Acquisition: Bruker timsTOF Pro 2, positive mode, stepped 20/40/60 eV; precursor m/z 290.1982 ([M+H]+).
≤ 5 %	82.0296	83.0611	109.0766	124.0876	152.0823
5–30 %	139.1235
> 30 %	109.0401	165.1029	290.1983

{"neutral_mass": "289.1903", "precursor_ion": "C15H24N5O+", "fragments": "165.1029 C9H13N2O+; 139.1235 C8H15N2+; 109.0766 C6H9N2+; 109.0401 C5H5N2O+; 83.0611 C4H7N2+", "formula": "C15H23N5O", "rdbe": "7", "groups": "amide, pyrazole", "smiles": "n1(C)ncc(NC(=O)c2cn(CCCC)nc2C)c1CC", "name": "1-butyl-N-(5-ethyl-1-methyl-1H-pyrazol-4-yl)-3-methyl-1H-pyrazole-4-carboxamide"}
